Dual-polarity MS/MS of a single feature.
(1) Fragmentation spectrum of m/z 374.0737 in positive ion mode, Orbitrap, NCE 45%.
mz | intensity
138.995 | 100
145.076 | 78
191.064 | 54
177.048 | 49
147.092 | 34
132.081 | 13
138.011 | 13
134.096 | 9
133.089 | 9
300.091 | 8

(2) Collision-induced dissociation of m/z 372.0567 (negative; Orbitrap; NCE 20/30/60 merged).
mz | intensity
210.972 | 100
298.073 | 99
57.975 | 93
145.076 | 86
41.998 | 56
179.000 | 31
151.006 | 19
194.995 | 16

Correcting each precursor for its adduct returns 373.0664 from 374.0737 as [M+H]+, 373.0640 from 372.0567 as [M-H]-.
What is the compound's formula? C18H16ClN3O2S. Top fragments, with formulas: from the [M+H]+ precursor, 191.064 C10H11N2S+, 177.048 C9H9N2S+, 147.092 C9H11N2+, 145.076 C9H9N2+, 138.995 C7H4ClO+. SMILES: Cc1ccc(C)c(N2C(=O)CSC2=NNC(=O)c2ccccc2Cl)c1.
